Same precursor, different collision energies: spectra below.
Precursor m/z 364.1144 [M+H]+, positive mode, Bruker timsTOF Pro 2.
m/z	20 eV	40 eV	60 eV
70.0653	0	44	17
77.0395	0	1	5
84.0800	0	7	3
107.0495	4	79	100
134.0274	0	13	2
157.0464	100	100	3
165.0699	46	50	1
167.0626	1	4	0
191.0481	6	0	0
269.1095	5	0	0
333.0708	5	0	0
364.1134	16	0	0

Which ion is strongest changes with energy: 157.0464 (C8H7F2O+) at the low end, 107.0495 (C7H7O+) at the high end.
FRAGMENTS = 157.0464 C8H7F2O+; 134.0274 C4H8NO2S+; 107.0495 C7H7O+; 70.0653 C4H8N+
FORMULA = C14H19F2N3O4S
SMILES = CNS(=O)(=O)C1CCN(C(=O)NCc2ccc(OC(F)F)cc2)C1
